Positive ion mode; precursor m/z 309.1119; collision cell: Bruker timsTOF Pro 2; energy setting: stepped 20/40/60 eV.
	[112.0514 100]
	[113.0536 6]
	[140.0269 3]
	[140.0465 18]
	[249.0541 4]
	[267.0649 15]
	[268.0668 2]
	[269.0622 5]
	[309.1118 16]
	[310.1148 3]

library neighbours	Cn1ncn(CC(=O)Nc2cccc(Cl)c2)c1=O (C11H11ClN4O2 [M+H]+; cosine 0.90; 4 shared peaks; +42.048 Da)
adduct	[M+H]+
candidate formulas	C14H17ClN4O2 (+2.0 ppm), C12H16N6O2S (-3.0 ppm), C8H18F2N2O8 (+4.9 ppm), C15H12N6O2 (+8.0 ppm), C7H13F5N6O2 (+8.5 ppm); 54 CHNOPSFCl formulas within 10 ppm
formula	C14H17ClN4O2
fragments	267.0649 C11H12ClN4O2+, 249.0541 C11H10ClN4O+, 112.0514 C4H6N3O+
neutral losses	C3H6 (propene) to 267.0649
rdbe	8
smiles	CC(C)N(C(=O)Cn1ncn(C)c1=O)c1ccc(Cl)cc1
